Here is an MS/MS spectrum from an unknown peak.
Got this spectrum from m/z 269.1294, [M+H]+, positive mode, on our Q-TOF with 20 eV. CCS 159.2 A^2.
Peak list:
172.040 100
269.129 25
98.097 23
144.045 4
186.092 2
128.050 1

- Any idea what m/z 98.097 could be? C6H12N+
- What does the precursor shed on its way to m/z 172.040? C6H11N
- From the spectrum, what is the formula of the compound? C16H16N2O2
- Tentative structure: C=CCN(CC=C)C(=O)c1c(O)cnc2ccccc12
